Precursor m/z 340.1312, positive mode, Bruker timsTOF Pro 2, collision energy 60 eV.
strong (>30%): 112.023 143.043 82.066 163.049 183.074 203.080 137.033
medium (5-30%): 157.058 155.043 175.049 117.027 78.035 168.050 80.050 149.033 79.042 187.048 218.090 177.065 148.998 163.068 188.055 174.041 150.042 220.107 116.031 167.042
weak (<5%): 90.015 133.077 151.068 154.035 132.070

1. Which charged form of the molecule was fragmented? [M+H]+
2. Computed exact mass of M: 339.1228
3. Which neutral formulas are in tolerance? C14H24F2NO2PS (+1.7 ppm), C13H20F3N3O2S (+3.2 ppm), C10H19ClFN7O3 (+5.1 ppm), C8H21ClF3N7S (+5.7 ppm); 61 CHNOPSFCl formulas within 10 ppm
4. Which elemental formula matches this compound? C13H20F3N3O2S
5. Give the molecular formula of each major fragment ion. 203.080 C9H10F3N2+, 175.049 C7H6F3N2+, 163.049 C6H6F3N2+, 149.033 C5H4F3N2+, 137.033 C4H4F3N2+, 82.066 C5H8N+, 80.050 C5H6N+, 79.042 C5H5N+
6. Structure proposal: CC(C)CS(=O)(=O)N1CCC(c2ncc(C(F)(F)F)[nH]2)CC1
